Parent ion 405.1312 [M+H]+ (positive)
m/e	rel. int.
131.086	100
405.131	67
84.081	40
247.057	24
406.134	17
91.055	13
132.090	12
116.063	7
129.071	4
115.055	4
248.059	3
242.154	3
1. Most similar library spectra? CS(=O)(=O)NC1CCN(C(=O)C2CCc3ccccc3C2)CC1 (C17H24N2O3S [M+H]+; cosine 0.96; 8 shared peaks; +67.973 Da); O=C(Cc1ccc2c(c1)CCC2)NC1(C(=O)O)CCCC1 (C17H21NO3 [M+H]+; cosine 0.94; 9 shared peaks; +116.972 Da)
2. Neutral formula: C20H24N2O3S2
3. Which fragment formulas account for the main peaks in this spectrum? 247.057 C9H15N2O2S2+; 131.086 C10H11+; 84.081 C5H10N+
4. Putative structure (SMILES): O=C(Cc1ccc2c(c1)CCC2)N1CCC(NS(=O)(=O)c2cccs2)CC1
5. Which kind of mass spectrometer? Bruker timsTOF Pro 2
6. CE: stepped 20/40/60 eV
7. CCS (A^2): 198.3
